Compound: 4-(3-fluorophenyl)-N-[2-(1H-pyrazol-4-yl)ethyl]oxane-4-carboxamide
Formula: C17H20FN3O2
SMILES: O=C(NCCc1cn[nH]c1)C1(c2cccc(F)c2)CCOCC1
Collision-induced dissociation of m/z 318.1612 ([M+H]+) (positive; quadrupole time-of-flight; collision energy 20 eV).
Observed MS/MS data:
  109.046/2 = C7H6F+
  112.088/6 = C5H10N3+
  135.061/4 = C9H8F+
  149.078/5 = C10H10F+
  161.077/8 = C11H10F+
  179.087/100 = C11H12FO+
  318.162/50 = C17H21FN3O2+
